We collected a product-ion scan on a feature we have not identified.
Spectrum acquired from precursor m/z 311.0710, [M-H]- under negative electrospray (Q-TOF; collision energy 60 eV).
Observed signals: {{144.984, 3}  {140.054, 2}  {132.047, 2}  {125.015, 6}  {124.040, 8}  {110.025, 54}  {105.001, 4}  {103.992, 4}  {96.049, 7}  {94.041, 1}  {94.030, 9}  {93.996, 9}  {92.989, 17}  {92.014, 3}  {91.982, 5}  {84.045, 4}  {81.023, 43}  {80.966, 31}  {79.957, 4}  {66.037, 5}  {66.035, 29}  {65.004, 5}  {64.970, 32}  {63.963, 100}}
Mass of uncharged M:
312.0780
Identify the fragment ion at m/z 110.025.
C5H4NO2-
Fragment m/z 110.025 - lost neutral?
C8H11NO3S
Empirical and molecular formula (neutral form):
C13H16N2O5S
Unsaturation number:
7
Q: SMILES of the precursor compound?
CNS(=O)(=O)c1ccc(C(=O)NC(C)Cc2ccco2)o1
